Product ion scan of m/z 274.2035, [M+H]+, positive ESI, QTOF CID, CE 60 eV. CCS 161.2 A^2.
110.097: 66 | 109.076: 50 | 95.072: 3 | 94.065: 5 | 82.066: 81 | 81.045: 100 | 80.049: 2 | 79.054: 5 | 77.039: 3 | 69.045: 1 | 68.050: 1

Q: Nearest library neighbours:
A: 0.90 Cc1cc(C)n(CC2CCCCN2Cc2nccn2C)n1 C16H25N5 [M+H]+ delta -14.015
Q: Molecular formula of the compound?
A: C15H23N5
Q: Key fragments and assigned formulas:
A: 110.097 C7H12N+; 82.066 C5H8N+; 81.045 C4H5N2+
Q: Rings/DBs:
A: 7
Q: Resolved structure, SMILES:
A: CCn1ccnc1CN1CCCCC1Cn1cccn1
